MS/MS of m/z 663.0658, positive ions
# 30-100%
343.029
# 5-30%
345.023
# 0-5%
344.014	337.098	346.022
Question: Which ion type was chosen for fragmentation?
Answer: [2M+Na]+
Question: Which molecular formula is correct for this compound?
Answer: C15H13ClN2O2S
Question: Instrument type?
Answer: Bruker timsTOF Pro 2
Question: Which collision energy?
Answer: 20 eV
Question: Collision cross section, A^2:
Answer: 240.3
